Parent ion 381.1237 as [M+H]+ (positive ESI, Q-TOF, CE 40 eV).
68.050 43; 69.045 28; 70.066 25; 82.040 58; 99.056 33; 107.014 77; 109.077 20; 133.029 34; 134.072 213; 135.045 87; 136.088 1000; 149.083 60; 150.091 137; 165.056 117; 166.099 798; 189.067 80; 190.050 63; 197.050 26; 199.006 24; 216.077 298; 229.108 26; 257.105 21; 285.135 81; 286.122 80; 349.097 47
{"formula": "C16H20N4O5S", "smiles": "c1ccc(S(=O)(=O)NC2CCCn3nc(COC)nc32)c2c1OCCO2"}
